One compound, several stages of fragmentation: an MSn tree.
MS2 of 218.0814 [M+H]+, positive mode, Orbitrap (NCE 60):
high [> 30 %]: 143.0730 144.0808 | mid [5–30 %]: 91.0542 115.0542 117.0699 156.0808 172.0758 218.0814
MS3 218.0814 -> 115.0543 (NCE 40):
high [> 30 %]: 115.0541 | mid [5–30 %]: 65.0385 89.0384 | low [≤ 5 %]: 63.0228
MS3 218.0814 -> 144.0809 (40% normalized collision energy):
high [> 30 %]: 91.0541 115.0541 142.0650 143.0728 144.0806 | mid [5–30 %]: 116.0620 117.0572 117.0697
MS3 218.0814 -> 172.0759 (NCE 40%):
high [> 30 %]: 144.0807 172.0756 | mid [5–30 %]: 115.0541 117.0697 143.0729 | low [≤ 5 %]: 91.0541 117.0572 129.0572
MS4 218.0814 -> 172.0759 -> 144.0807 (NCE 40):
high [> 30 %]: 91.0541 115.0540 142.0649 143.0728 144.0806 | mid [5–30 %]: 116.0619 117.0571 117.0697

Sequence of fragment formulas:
C12H12NO3+ -(C2H2O3)-> C10H10N+
C12H12NO3+ -(CH2O2)-> C11H10NO+ -(CO)-> C10H10N+
Question: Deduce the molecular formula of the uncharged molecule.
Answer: C12H11NO3
Question: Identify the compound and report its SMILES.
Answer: Cc1cc(C)c2[nH]cc(C(=O)O)c(=O)c2c1
